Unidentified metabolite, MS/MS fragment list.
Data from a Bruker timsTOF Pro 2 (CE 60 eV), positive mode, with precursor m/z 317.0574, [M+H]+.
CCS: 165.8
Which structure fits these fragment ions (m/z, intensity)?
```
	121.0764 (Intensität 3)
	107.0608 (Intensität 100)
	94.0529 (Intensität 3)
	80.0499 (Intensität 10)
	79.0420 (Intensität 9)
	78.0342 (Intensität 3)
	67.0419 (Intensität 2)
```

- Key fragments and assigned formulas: 107.0608 C6H7N2+; 80.0499 C5H6N+; 79.0420 C5H5N+
- what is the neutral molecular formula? C13H11F3N2O2S
- Rings/DBs: 8
- Give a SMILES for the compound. c1cnccc1N(CC)S(=O)(=O)c1cc(F)c(F)c(F)c1
- Library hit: N-ethyl-3,4,5-trifluoro-N-(pyridin-4-yl)benzene-1-sulfonamide
